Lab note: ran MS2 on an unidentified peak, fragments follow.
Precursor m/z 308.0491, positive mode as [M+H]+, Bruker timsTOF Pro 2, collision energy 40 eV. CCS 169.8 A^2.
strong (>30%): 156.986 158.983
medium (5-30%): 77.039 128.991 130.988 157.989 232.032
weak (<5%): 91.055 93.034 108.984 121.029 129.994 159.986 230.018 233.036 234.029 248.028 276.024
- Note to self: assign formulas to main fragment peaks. 156.986 C7H3ClFO+; 128.991 C6H3ClF+; 77.039 C6H5+
- Looking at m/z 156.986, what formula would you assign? C7H3ClFO+
- Diagnostic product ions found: 77.039 = phenyl
- Deduce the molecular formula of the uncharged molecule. C15H11ClFNO3
- Degrees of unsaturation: 10
- State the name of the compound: methyl 4-(5-chloro-2-fluorobenzamido)benzoate
- In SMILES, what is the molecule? COC(=O)c1ccc(NC(=O)c2cc(Cl)ccc2F)cc1
